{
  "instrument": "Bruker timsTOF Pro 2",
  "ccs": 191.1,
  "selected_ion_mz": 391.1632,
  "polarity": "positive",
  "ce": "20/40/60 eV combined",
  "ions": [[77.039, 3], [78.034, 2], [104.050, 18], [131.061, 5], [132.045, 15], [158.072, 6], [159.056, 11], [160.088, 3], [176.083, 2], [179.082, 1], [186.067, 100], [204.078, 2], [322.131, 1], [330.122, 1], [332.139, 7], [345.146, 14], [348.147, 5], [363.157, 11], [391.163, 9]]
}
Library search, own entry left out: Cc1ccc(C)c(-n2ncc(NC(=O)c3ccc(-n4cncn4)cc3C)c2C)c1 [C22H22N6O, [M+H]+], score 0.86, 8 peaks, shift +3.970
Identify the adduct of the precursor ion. [M+H]+
Molecular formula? C19H18N8O2
2D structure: COc1ccc(NC(=O)c2ccc(-n3cncn3)cc2C)cc1-n1nnnc1C
Name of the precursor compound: N-[4-methoxy-3-(5-methyl-1H-1,2,3,4-tetrazol-1-yl)phenyl]-2-methyl-4-(1H-1,2,4-triazol-1-yl)benzamide
